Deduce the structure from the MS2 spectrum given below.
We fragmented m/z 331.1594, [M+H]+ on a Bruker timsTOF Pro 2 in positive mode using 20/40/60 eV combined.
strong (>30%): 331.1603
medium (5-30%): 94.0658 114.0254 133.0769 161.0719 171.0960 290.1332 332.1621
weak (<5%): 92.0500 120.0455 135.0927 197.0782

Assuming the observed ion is [M+H]+, M is 331.1594 - 1.0073 = 330.1521 Da.
Note: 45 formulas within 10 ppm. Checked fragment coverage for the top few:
C14H23FN4O2S -1.4 ppm, 79%
C17H22N4OS +2.1 ppm, 79%
C15H24FN2O3P +3.8 ppm, 79%
Parsimony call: C17H22N4OS (+2.1 ppm, RDBE 9) beats C14H23FN4O2S, which covers the fragments equally but needs more heteroatom kinds.
Fragment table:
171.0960 C8H15N2S+, loss of C9H8N2O
161.0719 C9H9N2O+, loss of C8H14N2S
135.0927 C8H11N2+, loss of C9H12N2OS
133.0769 C8H9N2+, loss of C9H14N2OS
114.0254 C4H6N2S+, loss of C13H17N2O
Answer: C17H22N4OS, Cc1ncc(C(=O)Nc2nc(CC(C)(C)C)cs2)c(C2CC2)n1
